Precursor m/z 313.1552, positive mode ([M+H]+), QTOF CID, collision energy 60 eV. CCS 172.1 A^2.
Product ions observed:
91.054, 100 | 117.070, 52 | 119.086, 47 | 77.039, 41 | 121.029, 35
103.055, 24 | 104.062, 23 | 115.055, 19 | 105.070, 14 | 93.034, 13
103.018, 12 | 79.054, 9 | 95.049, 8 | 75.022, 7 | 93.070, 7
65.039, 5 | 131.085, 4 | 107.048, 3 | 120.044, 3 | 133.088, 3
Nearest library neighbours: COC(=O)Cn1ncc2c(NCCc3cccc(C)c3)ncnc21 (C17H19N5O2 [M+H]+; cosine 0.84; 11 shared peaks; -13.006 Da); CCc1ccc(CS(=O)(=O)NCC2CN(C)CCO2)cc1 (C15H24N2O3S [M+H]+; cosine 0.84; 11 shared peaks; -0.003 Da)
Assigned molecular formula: C18H20N2O3
Can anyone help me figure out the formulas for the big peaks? 119.086 C9H11+; 117.070 C9H9+; 91.054 C7H7+
Any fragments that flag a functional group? 91.054 = benzyl/tropylium, 77.039 = phenyl
Any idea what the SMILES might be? NC(=O)c1ccc(OCC(=O)NCCc2ccccc2C)cc1
